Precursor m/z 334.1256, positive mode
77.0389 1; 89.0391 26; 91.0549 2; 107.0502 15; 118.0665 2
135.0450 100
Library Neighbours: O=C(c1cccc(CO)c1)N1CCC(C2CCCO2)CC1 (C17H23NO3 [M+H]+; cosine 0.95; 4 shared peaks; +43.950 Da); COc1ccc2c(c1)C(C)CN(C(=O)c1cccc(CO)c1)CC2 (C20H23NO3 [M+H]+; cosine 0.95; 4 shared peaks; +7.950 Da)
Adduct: [M+H]+
Neutral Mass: 333.1176
Formula: C18H17F2NO3
Precursor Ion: C18H18F2NO3+
Fragments: 89.0391 C7H5+
Rdbe: 10
Smiles: c1c(CO)cccc1C(=O)N1CC(O)CC1c1cc(F)ccc1F
Name: 5-(2,5-difluorophenyl)-1-[3-(hydroxymethyl)benzoyl]pyrrolidin-3-ol
Instrument: Bruker timsTOF Pro 2
Collision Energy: 40 eV
Ccs: 176.5
